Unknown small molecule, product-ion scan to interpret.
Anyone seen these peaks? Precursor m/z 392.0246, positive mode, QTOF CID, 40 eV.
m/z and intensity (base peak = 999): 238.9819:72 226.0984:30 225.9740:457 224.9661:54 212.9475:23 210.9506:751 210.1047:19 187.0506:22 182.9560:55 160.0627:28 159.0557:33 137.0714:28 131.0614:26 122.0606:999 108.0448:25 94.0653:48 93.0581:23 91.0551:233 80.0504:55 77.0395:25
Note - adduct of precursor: [M+H]+
Give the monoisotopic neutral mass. 391.0168
Looking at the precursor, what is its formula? C16H15BrN3O4+
Which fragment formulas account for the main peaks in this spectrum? 210.9506 C7H4BrN2O+, 122.0606 C7H8NO+, 91.0551 C7H7+
Calculated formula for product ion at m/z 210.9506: C7H4BrN2O+
Loss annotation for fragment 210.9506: C9H11NO3
Which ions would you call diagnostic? 77.0395 = phenyl
What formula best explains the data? C16H14BrN3O4
What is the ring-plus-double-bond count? 11
Functional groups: methoxy; benzene ring; aryl bromide
Annotated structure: COc1ccc(-c2noc(=O)n2Cc2cc(C3CC3)no2)cc1Br
Substance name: 3-(3-bromo-4-methoxyphenyl)-4-[(3-cyclopropyl-1,2-oxazol-5-yl)methyl]-4,5-dihydro-1,2,4-oxadiazol-5-one
